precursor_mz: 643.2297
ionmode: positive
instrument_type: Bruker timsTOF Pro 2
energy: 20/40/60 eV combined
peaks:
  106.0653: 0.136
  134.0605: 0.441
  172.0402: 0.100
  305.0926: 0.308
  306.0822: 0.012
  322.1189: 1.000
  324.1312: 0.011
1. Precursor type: [2M+H]+
2. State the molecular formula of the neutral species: C18H15N3O3
3. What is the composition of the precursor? C36H31N6O6+
4. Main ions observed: 322.1189 C18H16N3O3+, 305.0926 C18H13N2O3+, 172.0402 C10H6NO2+, 134.0605 C8H8NO+, 106.0653 C7H8N+
5. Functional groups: amide, benzene ring
6. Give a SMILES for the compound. c1(-c2ccc(C(=O)NCc3ccc(C(N)=O)cc3)cc2)cnco1
7. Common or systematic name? N-[(4-carbamoylphenyl)methyl]-4-(1,3-oxazol-5-yl)benzamide
